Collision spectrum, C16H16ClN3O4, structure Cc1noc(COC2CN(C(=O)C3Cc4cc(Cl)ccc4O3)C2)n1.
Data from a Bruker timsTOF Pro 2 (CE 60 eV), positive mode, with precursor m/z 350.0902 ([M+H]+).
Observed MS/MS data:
**LOW ABUNDANCE (<5%)** 100.9975,152.0033
**LESS ABUNDANT (5-30%)** 67.0426,89.0400,90.0473,95.0614,97.0397,153.0101
**ABUNDANT (>30%)** 125.0159
Collision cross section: 170.1
